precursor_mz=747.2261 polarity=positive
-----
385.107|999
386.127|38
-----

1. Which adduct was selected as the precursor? [2M+Na]+
2. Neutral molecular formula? C20H15FN4O2
3. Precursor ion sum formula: C40H30F2N8NaO4+
4. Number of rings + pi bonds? 15
5. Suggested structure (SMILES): O=C(NCc1nnc2ccccn12)c1ccc(Oc2ccc(F)cc2)cc1
6. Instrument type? Bruker timsTOF Pro 2
7. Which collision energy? 60 eV
8. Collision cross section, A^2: 277.7
